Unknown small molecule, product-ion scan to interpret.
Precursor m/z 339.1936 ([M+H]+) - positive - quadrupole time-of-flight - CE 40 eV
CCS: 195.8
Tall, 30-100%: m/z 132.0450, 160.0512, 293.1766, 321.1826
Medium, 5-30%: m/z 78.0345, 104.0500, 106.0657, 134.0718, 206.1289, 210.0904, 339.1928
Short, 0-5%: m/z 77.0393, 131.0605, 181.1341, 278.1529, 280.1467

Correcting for [M+H]+, the parent compound comes out at 339.1936 - 1.0073 = 338.1863 Da.
There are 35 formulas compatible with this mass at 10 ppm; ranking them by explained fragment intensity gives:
C18H22N6O +2.4 ppm, 64%
C14H27FN2O6 +3.0 ppm, 52%
C16H27N4O2P -2.5 ppm, 48%
C10H23F5N6O +2.9 ppm, 48%
Fragment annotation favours C18H22N6O, with a +2.4 ppm error and RDBE of 11.
Fragments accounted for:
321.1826 C18H21N6+, loss of water (H2O)
206.1289 C11H16N3O+, loss of C7H7N3
160.0512 C8H6N3O+, loss of C10H17N3
134.0718 C7H8N3+, loss of C11H15N3O
106.0657 C7H8N+, loss of C11H15N5O
104.0500 C7H6N+, loss of C11H17N5O
78.0345 C5H4N+, loss of C13H19N5O
77.0393 C6H5+, loss of C12H18N6O; phenyl
Formula C18H22N6O - structure C1CCCCC1Cc1cc(NC(=O)c2ccc3nnn(C)c3c2)[nH]n1.
